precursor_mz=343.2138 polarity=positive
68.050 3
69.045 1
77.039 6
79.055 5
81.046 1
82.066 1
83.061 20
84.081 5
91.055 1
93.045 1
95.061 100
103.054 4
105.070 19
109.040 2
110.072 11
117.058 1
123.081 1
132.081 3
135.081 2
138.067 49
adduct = [M+H]+
candidate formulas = C19H26N4O2 (+2.8 ppm), C15H31FO7 (+3.3 ppm), C11H31ClN8S (-4.6 ppm), C16H30N4O2S (-7.1 ppm); 33 CHNOPSFCl formulas within 10 ppm
formula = C19H26N4O2
smiles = Cc1cccc(C)c1OC1CCN(C(=O)NCc2cnn(C)c2)CC1
instrument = Bruker timsTOF Pro 2
collision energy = 60 eV
ccs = 179.3
